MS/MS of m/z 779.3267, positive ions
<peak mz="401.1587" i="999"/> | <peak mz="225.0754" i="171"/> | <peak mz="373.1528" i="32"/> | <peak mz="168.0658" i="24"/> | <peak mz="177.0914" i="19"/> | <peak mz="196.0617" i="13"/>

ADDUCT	[2M+Na]+
FORMULA	C21H22N4O3
FRAGMENTS	401.1587 C21H22N4NaO3+
SMILES	CCOc1ccc2c(c1)C(NC(=O)c1cn(-c3ccc(C)cc3)nn1)CCO2
INSTRUMENT	Bruker timsTOF Pro 2
COLLISION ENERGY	60 eV
CCS	270.9
